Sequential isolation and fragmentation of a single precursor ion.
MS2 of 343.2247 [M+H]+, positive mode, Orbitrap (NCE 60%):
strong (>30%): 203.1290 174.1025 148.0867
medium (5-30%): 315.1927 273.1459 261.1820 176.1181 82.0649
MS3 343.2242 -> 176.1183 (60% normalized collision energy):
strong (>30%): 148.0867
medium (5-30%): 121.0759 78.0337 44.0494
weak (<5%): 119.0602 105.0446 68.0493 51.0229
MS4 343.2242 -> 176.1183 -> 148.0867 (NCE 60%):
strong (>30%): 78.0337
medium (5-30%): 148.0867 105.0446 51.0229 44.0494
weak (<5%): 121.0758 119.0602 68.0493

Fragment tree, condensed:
C18H27N6O+ -(C8H13N3O)-> C10H14N3+ -(C2H4)-> C8H10N3+
Which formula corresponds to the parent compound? C18H26N6O. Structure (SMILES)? c1(N2CCN(Cc3nc(C(C)C)no3)CC2)cc(C2CCC2)ncn1.
